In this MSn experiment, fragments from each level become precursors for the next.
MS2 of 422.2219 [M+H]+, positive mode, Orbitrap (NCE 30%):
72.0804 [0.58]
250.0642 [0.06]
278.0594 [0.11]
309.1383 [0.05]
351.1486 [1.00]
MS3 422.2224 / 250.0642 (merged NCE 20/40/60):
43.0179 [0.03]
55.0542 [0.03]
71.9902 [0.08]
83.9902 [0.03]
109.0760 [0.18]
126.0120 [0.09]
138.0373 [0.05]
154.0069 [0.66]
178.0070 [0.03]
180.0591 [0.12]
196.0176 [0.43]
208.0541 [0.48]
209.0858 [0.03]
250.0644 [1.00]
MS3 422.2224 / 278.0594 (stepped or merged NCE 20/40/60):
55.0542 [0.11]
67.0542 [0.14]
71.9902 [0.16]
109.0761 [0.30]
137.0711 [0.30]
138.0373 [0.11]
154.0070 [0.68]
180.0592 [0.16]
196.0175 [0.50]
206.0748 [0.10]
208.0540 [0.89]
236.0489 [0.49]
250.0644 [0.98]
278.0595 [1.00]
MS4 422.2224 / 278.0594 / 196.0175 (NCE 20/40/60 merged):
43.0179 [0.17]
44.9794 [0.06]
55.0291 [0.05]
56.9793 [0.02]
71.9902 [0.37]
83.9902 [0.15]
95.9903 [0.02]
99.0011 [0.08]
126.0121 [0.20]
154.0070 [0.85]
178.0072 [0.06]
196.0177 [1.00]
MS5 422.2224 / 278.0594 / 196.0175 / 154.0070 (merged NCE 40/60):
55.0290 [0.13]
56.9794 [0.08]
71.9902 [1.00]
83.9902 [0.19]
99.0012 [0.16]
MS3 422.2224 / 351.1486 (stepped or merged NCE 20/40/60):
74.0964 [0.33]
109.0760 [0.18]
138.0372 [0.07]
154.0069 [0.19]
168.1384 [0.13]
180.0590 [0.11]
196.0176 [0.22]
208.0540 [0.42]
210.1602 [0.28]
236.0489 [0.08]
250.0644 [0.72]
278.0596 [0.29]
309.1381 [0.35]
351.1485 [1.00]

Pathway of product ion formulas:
C20H32N5O3S+, minus C9H20N2O gives C11H12N3O2S+
C20H32N5O3S+, minus C8H20N2 gives C12H12N3O3S+, minus C5H6O gives C7H6N3O2S+, minus C2H2O gives C5H4N3OS+
C20H32N5O3S+, minus C4H9N gives C16H23N4O3S+
Question: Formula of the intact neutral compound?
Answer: C20H31N5O3S
Question: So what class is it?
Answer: Organic nitrogen compounds > Organonitrogen compounds > N-arylamides
Question: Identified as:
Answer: N-BUTYL-1-[4-ACETAMIDO-5-(PYRROLIDINE-1-CARBONYL)-1,3-THIAZOL-2-YL]PIPERIDINE-4-CARBOXAMIDE
Question: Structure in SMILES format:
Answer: c1(N2CCC(C(=O)NCCCC)CC2)nc(NC(C)=O)c(C(=O)N2CCCC2)s1
